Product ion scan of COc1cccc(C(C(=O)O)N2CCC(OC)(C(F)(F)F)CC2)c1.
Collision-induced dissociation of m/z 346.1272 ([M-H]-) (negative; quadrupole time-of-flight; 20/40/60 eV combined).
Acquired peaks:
122.040:105,145.052:76,160.076:80,210.094:136,230.095:67,230.100:400,250.104:746,302.135:999
